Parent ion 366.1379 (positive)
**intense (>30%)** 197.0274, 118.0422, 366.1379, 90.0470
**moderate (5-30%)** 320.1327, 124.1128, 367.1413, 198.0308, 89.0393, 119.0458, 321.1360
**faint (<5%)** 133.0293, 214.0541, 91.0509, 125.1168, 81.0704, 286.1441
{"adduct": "[M+H]+", "neutral_mass": "365.1297", "formula": "C18H23NO5S", "fragments": "320.1327 C17H22NO3S+, 197.0274 C9H9O3S+, 124.1128 C8H14N+, 118.0422 C8H6O+, 90.0470 C7H6+, 89.0393 C7H5+", "smiles": "CS(=O)(=O)Cc1ccc(C(=O)N2C(C(=O)O)CC3CCCCC32)cc1", "instrument": "Bruker timsTOF Pro 2", "collision_energy": "20/40/60 eV combined", "ccs": "186.5"}
